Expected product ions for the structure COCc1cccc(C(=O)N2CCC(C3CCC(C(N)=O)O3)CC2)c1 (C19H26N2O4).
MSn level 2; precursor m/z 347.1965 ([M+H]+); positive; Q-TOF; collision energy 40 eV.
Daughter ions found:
{77.0393, 2}
{89.0392, 14}
{91.0550, 6}
{119.0496, 16}
{121.0654, 14}
{134.0605, 8}
{149.0604, 100}
Ion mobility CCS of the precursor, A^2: 181.7
